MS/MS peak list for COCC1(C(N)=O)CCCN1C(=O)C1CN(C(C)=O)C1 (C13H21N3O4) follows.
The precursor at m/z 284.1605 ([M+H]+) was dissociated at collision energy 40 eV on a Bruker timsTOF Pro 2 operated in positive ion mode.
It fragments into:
82.0661 15
114.0922 100
120.0821 4
136.0763 3
148.0770 5
168.1029 5
180.1030 4
181.0980 8
Ion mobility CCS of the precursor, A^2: 157.3
